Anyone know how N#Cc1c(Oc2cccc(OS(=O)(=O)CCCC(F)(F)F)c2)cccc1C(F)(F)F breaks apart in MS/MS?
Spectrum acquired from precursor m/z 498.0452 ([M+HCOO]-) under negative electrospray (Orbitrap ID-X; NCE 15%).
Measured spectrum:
mass=190.9993, height=100 [C4H6F3O3S-] | mass=278.0426, height=61 | mass=452.0385, height=10 [C18H12F6NO4S-] | mass=324.0479, height=3
